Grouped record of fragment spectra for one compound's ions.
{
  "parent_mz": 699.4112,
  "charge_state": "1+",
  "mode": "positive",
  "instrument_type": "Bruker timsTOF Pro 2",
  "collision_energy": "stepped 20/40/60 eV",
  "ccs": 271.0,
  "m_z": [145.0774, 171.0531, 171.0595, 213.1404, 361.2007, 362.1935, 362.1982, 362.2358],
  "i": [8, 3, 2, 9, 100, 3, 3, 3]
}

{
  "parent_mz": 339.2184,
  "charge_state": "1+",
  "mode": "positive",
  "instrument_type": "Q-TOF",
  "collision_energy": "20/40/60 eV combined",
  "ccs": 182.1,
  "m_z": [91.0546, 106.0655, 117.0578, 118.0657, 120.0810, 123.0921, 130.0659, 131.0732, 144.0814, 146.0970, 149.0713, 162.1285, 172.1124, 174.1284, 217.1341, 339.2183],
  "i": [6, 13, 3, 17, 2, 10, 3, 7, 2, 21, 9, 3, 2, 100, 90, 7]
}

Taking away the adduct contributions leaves 338.2110 from 699.4112 as [2M+Na]+; 338.2111 from 339.2184 as [M+H]+.
1. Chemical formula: C20H26N4O
2. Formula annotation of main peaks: from the [M+H]+ precursor, 217.1341 C13H17N2O+; 174.1284 C12H16N+; 146.0970 C10H12N+; 118.0657 C8H8N+; 106.0655 C7H8N+
3. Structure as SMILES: O=C(NCCc1ccccn1)NCc1ccccc1N1CCCCC1
